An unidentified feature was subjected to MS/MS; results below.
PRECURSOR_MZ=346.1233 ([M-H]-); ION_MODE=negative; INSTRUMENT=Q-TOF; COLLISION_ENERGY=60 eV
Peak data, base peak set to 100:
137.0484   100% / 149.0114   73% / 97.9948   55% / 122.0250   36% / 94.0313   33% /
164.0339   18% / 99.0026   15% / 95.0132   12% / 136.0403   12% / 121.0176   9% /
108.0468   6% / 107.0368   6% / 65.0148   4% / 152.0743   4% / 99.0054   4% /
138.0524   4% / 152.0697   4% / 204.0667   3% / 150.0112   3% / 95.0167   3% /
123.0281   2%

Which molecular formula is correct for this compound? C17H21N3O3S
Canonical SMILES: COc1cc(NC(=O)C2CCN(c3nccs3)CC2)cc(OC)c1
